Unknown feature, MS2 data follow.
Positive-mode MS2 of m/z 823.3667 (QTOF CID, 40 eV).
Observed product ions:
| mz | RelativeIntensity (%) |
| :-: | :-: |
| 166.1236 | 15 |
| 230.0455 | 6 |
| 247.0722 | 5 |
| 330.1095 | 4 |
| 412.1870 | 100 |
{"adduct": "[2M+H]+", "fragments": "412.1870 C22H26N3O5+; 330.1095 C16H16N3O5+; 166.1236 C10H16NO+", "formula": "C22H25N3O5", "groups": "amide; lactam; benzene ring", "smiles": "O=C(NC1CC(=O)N(C2CCCCC2)C1)c1ncoc1-c1ccc2c(c1)OCCO2"}
